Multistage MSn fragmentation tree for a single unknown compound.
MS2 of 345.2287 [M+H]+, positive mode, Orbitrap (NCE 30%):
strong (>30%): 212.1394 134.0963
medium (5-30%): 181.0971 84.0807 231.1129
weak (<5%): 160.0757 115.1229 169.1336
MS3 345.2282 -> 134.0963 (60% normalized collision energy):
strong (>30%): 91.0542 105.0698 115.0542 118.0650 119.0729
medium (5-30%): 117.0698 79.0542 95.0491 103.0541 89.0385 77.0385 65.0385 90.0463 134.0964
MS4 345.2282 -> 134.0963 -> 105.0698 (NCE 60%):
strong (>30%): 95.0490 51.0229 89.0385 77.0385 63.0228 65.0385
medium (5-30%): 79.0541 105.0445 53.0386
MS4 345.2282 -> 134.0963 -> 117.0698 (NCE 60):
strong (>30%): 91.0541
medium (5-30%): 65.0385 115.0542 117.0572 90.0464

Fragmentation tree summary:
C19H29N4O2+ -(C10H17N3O2)-> C9H12N+ -(CH3N)-> C8H9+
C19H29N4O2+ -(C10H17N3O2)-> C9H12N+ -(H3N)-> C9H9+
What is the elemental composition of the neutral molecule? C19H28N4O2. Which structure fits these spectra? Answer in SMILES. CNC1CCCN(C(=O)CCNC(=O)N2CCc3ccccc3C2)C1.
